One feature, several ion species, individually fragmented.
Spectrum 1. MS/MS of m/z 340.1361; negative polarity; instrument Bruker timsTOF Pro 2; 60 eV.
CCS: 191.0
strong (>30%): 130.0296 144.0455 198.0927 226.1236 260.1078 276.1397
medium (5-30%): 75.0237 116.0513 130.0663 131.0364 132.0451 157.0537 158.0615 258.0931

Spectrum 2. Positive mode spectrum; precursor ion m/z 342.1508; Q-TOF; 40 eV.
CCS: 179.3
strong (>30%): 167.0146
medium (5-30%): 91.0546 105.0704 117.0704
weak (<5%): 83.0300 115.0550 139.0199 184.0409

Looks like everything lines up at 341.1434 from 340.1361 as [M-H]-; 341.1435 from 342.1508 as [M+H]+ neutral.
1. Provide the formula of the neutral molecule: C20H20FNO3
2. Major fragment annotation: from the [M+H]+ precursor, 167.0146 C8H4FO3+, 117.0704 C9H9+, 105.0704 C8H9+, 91.0546 C7H7+
3. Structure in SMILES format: CC1(c2ccccc2)CCCN(C(=O)c2ccc(C(=O)O)cc2F)C1
4. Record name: 3-fluoro-4-(3-methyl-3-phenylpiperidine-1-carbonyl)benzoic acid
